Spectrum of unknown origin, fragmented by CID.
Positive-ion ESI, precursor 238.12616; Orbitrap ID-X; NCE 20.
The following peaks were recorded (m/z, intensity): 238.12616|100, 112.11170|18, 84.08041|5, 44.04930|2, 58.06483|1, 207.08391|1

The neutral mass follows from [M+H]+ as 238.12616 - 1.0073 = 237.1189 Da.
Formula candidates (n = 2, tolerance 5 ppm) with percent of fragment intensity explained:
C13H19NOS +0.6 ppm, 100%
C10H20FNO2S -4.2 ppm, 96%
Best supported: C13H19NOS, mass error +0.6 ppm, RDBE 5.
Assign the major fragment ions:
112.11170 C7H14N+, loss of C6H6OS
84.08041 C5H10N+, loss of C8H10OS
Q: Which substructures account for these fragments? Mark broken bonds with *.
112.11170 *CCC1CCCN1C
84.08041 *C1CCCN1C
Assigned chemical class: Thioethers / Aryl thioethers
This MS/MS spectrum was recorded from CN1CCCC1CCSc1ccc(O)cc1, which has the formula C13H19NOS.
